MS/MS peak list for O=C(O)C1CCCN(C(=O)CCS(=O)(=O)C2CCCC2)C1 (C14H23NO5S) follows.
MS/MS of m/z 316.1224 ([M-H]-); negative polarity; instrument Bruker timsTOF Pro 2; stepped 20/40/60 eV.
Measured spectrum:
63.9626: 6% <O2S->
133.0331: 100% <C5H9O2S->
138.0925: 9% <C8H12NO->
182.0828: 33% <C9H12NO3->
316.1226: 9% <C14H22NO5S->
